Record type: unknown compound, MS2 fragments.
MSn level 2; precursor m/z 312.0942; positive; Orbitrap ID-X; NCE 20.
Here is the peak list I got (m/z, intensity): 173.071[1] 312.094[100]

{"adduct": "[M+H]+", "neutral_mass": "311.0870", "precursor_ion": "C17H12F2N3O+", "formula": "C17H11F2N3O", "rdbe": "13", "groups": "amide; benzene ring; pyrimidine; aryl fluoride", "smiles": "O=C(Nc1cnc(-c2ccccc2)nc1)c1ccc(F)c(F)c1"}
